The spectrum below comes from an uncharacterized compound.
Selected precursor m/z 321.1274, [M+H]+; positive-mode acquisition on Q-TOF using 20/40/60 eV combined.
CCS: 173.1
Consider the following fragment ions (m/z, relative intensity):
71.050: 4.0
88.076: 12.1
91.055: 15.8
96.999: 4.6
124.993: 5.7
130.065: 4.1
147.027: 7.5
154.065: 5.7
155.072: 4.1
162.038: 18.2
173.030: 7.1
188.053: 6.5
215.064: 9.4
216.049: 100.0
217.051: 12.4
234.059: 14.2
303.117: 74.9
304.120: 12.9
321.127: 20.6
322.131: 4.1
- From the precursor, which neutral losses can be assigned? H2O (water) to 303.117
- What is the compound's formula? C16H20N2O3S
- Deduced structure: O=C(NC(CO)CCO)c1csc(CCc2ccccc2)n1
